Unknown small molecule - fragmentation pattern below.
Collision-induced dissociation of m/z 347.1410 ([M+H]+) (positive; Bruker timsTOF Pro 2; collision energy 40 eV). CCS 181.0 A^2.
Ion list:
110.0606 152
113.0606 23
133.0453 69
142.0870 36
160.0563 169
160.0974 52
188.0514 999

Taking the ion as [M+H]+, the neutral mass is 347.1410 - 1.0073 = 346.1337 Da.
79 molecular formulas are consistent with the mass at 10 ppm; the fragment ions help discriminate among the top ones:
C12H23N6O2PS -1.0 ppm, 100%
C9H21F2N6O4P +2.1 ppm, 95%
C18H19FN2O4 +2.4 ppm, 100%
C9H24FN6O3PS -4.3 ppm, 95%
C16H16F2N6O -4.7 ppm, 97%
Coverage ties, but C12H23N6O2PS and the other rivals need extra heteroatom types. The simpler C18H19FN2O4 is right (+2.4 ppm; RDBE 10).
Fragment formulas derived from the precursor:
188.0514 C11H7FNO+, loss of C7H13NO3
160.0974 C7H14NO3+, loss of C11H6FNO
160.0563 C10H7FN+, loss of C8H13NO4
142.0870 C7H12NO2+, loss of C11H8FNO2
110.0606 C6H8NO+, loss of C12H12FNO3
Bond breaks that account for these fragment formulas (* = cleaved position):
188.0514 *C(=O)c1c[nH]cc1-c1ccc(F)cc1
160.0974 *N1CCC(COC)(C(=O)O)C1
160.0563 *c1c[nH]cc1-c1ccc(F)cc1
110.0606 *N1CCC(*)(COC)C1
These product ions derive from COCC1(C(=O)O)CCN(C(=O)c2c[nH]cc2-c2ccc(F)cc2)C1, molecular formula C18H19FN2O4.
